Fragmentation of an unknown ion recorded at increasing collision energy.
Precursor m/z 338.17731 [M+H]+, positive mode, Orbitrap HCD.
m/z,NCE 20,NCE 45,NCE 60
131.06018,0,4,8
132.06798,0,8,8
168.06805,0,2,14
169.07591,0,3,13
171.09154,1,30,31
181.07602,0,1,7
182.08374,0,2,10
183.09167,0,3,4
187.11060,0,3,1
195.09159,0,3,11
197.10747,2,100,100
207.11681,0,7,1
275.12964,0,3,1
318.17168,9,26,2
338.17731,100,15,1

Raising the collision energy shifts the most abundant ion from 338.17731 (C19H21FN5+) to 197.10747 (C13H13N2+).
Assigned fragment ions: 318.17168 C19H20N5+; 197.10747 C13H13N2+; 195.09159 C13H11N2+; 171.09154 C11H11N2+; 169.07591 C11H9N2+. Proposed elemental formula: C19H20FN5. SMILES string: c1cnc2nc(C3CCN(c4ncnc(CC)c4F)CC3)ccc2c1.
